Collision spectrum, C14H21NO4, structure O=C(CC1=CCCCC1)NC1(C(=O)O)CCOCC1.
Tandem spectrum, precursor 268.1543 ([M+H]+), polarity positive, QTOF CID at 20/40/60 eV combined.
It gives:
146.0817;100 C6H12NO3+
95.0860;94 C7H11+
100.0763;59 C5H10NO+
99.0447;29 C5H7O2+
67.0552;11 C5H7+
268.1549;10 C14H22NO4+
93.0705;7 C7H9+
222.1497;7 C13H20NO2+
81.0341;4 C5H5O+
79.0553;3 C6H7+
82.0662;3 C5H8N+
77.0398;2 C6H5+
70.0663;2 C4H8N+
